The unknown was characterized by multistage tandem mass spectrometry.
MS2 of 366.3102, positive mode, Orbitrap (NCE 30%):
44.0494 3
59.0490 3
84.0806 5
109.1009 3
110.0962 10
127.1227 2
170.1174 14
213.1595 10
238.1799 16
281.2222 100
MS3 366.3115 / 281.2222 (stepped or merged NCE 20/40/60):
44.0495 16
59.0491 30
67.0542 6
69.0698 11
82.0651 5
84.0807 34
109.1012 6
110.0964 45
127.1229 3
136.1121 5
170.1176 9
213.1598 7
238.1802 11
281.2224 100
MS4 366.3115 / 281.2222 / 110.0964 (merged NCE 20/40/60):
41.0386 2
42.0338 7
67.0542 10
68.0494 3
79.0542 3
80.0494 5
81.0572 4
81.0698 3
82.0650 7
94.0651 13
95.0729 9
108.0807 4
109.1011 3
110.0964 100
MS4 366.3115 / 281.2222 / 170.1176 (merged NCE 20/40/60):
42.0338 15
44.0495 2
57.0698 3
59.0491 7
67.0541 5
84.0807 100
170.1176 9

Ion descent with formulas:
C21H40N3O2+, minus C5H11N gives C16H29N2O2+, minus C9H17NO2 gives C7H12N+
C21H40N3O2+, minus C5H11N gives C16H29N2O2+, minus C7H13N gives C9H16NO2+
1. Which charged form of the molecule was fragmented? [M+H]+
2. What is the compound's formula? C21H39N3O2
3. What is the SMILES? CCC(OC1CCCC1)C(=O)NCC1(N2CCCCC2)CCN(C)CC1
